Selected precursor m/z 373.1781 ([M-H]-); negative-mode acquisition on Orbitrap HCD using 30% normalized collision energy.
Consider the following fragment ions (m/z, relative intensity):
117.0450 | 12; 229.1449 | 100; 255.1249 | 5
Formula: C21H22N6O
Groups: tertiary amine, nitrile, urea, benzene ring, piperidine, imidazole
Smiles: CN1CCC(NC(=O)Nc2ccc(C#N)cc2)CC1c1nc2ccccc2[nH]1
Name: Glasdegib
